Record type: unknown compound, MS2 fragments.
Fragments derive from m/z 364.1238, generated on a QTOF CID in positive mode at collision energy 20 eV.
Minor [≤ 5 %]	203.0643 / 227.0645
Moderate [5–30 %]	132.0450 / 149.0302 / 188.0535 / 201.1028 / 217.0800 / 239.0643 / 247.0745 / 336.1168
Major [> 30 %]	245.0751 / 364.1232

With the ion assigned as [M+H]+, the free molecule has mass 364.1238 - 1.0073 = 363.1165.
97 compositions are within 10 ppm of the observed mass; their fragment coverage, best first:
C11H19ClFN9S +2.4 ppm, 100%
C19H17N5OS +3.1 ppm, 100%
C16H18FN5O2S 0.0 ppm, 96%
C13H16F3N5O4 +3.0 ppm, 96%
C15H17N5O6 -3.7 ppm, 96%
Tie-break: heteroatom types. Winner C19H17N5OS (+3.1 ppm, RDBE 14); runner-up C11H19ClFN9S needs more element kinds.
So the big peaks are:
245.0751 C13H13N2OS+, loss of C6H5N3
227.0645 C13H11N2S+, loss of C6H7N3O
217.0800 C12H13N2S+, loss of C7H5N3O
203.0643 C11H11N2S+, loss of C8H7N3O
188.0535 C11H10NS+, loss of C8H8N4O
149.0302 C8H7NS+, loss of C11H11N4O
Substructures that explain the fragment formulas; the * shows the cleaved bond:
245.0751 *CC(=O)N1CCCC1c1nc2ccccc2s1
203.0643 *N1CCCC1c1nc2ccccc2s1
188.0535 *CCCC(*)c1nc2ccccc2s1
149.0302 *C(*)c1nc2ccccc2s1
Result: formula C19H17N5OS, SMILES O=C(Cn1nnc2ccccc21)N1CCCC1c1nc2ccccc2s1
